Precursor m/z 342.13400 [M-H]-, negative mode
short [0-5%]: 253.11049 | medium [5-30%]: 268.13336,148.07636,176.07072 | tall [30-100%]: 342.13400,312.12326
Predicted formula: C19H21NO5. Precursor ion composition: C19H20NO5-. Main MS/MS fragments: 312.12326 C18H18NO4-, 268.13336 C17H18NO2-, 253.11049 C16H15NO2-, 176.07072 C10H10NO2-, 148.07636 C9H10NO-. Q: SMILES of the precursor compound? COc1ccc(C(CO)N(C)C(=O)c2cc(C(=O)O)ccc2C)cc1. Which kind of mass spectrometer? Orbitrap ID-X. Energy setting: NCE 20%.
